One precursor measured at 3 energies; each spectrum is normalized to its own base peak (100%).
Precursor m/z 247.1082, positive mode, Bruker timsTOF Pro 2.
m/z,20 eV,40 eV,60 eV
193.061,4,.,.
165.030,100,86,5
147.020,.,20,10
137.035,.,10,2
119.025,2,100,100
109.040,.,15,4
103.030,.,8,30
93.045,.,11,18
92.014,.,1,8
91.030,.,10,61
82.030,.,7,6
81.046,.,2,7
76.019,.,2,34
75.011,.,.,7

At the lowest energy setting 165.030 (C7H5N2O3+) is the base peak; at the highest, 119.025 (C6H3N2O+) is.
Determine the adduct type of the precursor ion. [M+H]+
Annotate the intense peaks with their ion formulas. 165.030 C7H5N2O3+; 147.020 C7H3N2O2+; 137.035 C6H5N2O2+; 119.025 C6H3N2O+; 103.030 C6H3N2+; 93.045 C5H5N2+; 91.030 C5H3N2+
What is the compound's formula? C13H14N2O3
Compound: but-3-en-2-yl 3-ethyl-[1,2]oxazolo[5,4-b]pyridine-5-carboxylate
Predicted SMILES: C=CC(C)OC(=O)c1cnc2onc(CC)c2c1
